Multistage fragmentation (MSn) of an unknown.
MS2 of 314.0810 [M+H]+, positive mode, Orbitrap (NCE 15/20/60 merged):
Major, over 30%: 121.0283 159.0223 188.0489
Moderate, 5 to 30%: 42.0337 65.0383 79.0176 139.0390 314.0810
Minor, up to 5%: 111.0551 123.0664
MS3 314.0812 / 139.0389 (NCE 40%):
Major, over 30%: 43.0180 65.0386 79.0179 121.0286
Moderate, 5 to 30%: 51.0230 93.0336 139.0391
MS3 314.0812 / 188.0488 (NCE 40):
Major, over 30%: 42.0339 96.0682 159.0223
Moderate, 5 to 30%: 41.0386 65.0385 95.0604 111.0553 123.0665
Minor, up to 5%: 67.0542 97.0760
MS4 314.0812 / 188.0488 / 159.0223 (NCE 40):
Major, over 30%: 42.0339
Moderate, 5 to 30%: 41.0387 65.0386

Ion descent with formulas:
C12H16N3O5S+, minus C5H9N3O2S gives C7H7O3+
C12H16N3O5S+, minus C6H6O3 gives C6H10N3O2S+, minus CH3N gives C5H7N2O2S+
Question: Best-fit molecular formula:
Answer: C12H15N3O5S
Question: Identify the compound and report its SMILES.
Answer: Cc1n[nH]c(C)c1S(=O)(=O)NCc1cc(C(=O)O)c(C)o1
